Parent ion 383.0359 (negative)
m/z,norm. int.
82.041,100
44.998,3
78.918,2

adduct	[M+HCOO]-
neutral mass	338.0378
formula	C13H15BrN4O2
fragments	82.041 C3H4N3-
instrument	Orbitrap ID-X
collision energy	NCE 60%
